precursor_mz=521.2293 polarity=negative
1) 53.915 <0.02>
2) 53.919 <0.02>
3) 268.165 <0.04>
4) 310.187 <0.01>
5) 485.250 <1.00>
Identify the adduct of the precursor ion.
[M+Cl]-
Monoisotopic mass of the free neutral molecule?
486.2591
Top-ranked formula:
C24H34N6O5
Please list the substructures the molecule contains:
amide; guanidine; benzene ring
Structure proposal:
C(C)(C)CC(NC(C)=O)C(=O)NC(CCCN=C(N)N)C(=O)Nc1ccc2c(C)cc(=O)oc2c1
Compound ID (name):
Ac-Leu-Arg-AMC
MS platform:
Orbitrap ID-X
Which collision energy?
NCE 20%
